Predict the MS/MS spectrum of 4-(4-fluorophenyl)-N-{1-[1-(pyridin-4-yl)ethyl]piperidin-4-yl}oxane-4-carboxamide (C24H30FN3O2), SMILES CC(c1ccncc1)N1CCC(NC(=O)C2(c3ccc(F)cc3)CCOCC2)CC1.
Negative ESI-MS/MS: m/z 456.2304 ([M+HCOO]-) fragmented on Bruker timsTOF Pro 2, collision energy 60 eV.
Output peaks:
121.045 : 0.09 "C8H6F-", 127.057 : 0.04, 147.061 : 0.42 "C10H8F-", 148.035 : 0.03, 149.078 : 0.12 "C10H10F-", 159.061 : 0.35 "C11H8F-", 175.049 : 0.03, 175.058 : 0.18 "C11H8FO-", 177.072 : 1.00 "C11H10FO-", 179.088 : 0.91 "C11H12FO-", 180.087 : 0.03
